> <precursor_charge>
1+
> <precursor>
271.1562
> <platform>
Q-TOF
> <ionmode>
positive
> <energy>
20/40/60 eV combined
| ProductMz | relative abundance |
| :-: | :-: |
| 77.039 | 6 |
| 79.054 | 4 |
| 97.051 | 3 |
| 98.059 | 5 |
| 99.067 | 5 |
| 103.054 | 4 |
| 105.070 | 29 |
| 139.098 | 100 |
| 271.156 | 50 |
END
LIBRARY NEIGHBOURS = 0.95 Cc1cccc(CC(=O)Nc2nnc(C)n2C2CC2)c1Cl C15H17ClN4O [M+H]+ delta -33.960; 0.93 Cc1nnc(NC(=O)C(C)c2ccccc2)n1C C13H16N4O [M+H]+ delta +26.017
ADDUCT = [M+H]+
FORMULA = C15H18N4O
DIAGNOSTIC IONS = 77.039 = phenyl
SMILES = Cc1ccc(CC(=O)Nc2nnc(C)n2C2CC2)cc1
NAME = N-(4-cyclopropyl-5-methyl-4H-1,2,4-triazol-3-yl)-2-(4-methylphenyl)acetamide
